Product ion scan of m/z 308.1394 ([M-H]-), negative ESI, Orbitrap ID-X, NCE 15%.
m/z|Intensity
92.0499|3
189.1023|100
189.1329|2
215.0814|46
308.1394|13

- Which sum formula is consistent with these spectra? C18H19N3O2
- Main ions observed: 215.0814 C12H11N2O2-, 189.1023 C11H13N2O-, 92.0499 C6H6N-
- Structure, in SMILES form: c1ccc(NC(=O)Nc2cccc(NC(=O)C3CC3)c2C)cc1
